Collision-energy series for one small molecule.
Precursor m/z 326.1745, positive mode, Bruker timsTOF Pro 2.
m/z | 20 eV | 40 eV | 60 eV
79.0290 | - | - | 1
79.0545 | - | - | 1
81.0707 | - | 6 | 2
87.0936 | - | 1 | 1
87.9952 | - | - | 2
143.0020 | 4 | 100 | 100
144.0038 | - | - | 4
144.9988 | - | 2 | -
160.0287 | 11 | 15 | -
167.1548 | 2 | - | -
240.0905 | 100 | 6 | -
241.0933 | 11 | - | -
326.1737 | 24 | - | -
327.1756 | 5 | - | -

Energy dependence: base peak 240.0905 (C11H15ClN3O+) at low CE -> 143.0020 (C5H4ClN2O+) at high CE.
{"adduct": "[M+H]+", "fragments": "240.0905 C11H15ClN3O+, 160.0287 C5H7ClN3O+, 143.0020 C5H4ClN2O+", "formula": "C15H24ClN5O", "smiles": "Cn1cc(Cl)c(C(=O)NC2CCC(N3CCNCC3)CC2)n1"}
